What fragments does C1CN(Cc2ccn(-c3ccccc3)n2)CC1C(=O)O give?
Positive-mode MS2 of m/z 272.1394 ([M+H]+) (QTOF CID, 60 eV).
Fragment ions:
Peak m/z,INTENSITY (%)
77.0387,100
89.0388,20
90.0461,16
101.0388,2
102.0468,4
103.0545,37
104.0515,14
116.0497,41
117.0577,64
128.0497,12
128.0625,3
129.0565,10
130.0655,67
140.0503,3
142.0532,4
155.0604,12
156.0679,15
157.0765,36
